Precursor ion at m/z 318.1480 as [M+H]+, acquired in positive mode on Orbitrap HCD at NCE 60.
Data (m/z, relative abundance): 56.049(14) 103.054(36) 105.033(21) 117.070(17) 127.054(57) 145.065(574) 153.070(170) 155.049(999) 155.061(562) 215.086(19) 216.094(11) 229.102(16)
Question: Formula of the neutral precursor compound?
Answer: C21H19NO2
Question: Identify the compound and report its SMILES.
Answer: C1(c2ccccc2)CN(C(=O)c2ccc3ccccc3c2)CCO1
